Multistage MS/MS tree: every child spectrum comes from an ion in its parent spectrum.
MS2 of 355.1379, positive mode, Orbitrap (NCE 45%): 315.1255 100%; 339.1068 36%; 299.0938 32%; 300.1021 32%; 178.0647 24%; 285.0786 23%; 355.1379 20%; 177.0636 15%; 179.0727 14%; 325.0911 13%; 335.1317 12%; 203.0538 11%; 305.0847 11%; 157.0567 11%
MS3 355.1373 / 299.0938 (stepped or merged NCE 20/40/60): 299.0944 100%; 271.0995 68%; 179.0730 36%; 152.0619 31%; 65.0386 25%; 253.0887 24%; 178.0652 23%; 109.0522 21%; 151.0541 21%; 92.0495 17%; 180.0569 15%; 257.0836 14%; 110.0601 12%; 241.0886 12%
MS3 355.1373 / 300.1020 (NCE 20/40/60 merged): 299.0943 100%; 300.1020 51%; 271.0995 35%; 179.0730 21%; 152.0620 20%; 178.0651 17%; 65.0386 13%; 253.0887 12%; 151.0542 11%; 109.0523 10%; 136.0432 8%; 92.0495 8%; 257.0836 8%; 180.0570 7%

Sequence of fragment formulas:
C16H18F3N4O2+, minus CH6F2 gives C15H12FN4O2+
C16H18F3N4O2+, minus CH5F2 gives C15H13FN4O2+
{"adduct": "[M+H]+", "formula": "C16H17F3N4O2", "smiles": "COc1ccc(Nc2ncc(C(F)(F)F)c(NC3CC3)n2)cc1OC"}
